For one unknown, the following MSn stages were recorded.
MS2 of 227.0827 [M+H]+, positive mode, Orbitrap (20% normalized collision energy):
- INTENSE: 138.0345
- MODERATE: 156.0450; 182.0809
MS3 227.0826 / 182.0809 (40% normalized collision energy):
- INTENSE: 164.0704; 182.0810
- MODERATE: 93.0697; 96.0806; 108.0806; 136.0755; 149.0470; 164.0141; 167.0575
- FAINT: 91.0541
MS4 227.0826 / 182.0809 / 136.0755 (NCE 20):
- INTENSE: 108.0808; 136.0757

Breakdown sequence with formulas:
C10H12FN2O3+, minus CFN gives C9H12NO3+, minus CH2O2 gives C8H10NO+
1. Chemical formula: C10H11FN2O3
2. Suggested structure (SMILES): CCNC(=O)Nc1cccc(F)c1C(=O)O
